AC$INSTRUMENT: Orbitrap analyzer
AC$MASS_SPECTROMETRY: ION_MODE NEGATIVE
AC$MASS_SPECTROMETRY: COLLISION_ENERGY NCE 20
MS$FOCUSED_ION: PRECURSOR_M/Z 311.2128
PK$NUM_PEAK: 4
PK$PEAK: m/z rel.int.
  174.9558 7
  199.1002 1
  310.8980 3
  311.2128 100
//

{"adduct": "[M-H]-", "neutral_mass": "312.2202", "precursor_ion": "C20H27N2O-", "formula": "C20H28N2O", "rdbe": "8", "groups": "tertiary amine; benzene ring; pyridine; piperidine", "smiles": "CCc1ccc2[nH]c(C)c(CN3CCCCC3CC)c(=O)c2c1", "name": "6-ethyl-3-[(2-ethyl-1-piperidinyl)methyl]-2-methyl-4-quinolinol"}
